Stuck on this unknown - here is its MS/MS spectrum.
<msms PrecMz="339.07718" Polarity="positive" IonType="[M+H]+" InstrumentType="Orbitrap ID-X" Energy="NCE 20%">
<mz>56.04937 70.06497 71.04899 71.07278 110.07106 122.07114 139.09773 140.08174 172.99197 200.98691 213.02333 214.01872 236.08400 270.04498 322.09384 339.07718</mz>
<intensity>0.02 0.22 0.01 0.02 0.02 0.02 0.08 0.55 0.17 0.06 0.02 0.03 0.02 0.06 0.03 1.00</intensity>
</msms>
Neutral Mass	338.0701
Precursor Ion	C15H17Cl2N4O+
Fragments	270.04498 C13H14Cl2NO+, 214.01872 C10H10Cl2N+, 200.98691 C9H7Cl2O+, 172.99197 C8H7Cl2+, 139.09773 C6H11N4+, 70.06497 C4H8N+
Formula	C15H16Cl2N4O
Rdbe	9
Groups	amide; benzene ring; aryl chloride
Smiles	O=C(CCc1c(Cl)cccc1Cl)N1CC(Cn2ccnn2)C1
